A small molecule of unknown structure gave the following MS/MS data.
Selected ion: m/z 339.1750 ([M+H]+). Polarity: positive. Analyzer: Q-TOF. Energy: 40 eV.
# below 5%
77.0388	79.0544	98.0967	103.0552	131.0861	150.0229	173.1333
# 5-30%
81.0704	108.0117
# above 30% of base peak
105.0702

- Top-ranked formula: C17H26N2O3S
- Which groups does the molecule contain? amide, sulfonamide, benzene ring
- Annotation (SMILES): Cc1cccc(C2(CNC(=O)CCNS(C)(=O)=O)CCCC2)c1
